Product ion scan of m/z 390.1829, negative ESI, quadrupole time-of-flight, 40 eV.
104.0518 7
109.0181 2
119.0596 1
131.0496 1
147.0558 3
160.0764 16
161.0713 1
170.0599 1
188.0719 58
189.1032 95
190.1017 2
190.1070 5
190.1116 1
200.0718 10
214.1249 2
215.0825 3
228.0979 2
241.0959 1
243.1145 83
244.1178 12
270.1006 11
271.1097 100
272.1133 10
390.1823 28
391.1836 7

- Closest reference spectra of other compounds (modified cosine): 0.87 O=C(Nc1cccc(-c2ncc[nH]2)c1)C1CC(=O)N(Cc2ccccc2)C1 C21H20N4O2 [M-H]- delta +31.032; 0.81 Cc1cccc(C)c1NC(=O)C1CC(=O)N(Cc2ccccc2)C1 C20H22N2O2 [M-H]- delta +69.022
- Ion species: [M-H]-
- Determine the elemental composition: C23H25N3O3
- Elemental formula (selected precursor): C23H24N3O3-
- In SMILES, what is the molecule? c1ccccc1CN1CC(C(=O)Nc2ccc(N3CCCC3=O)c(C)c2)CC1=O
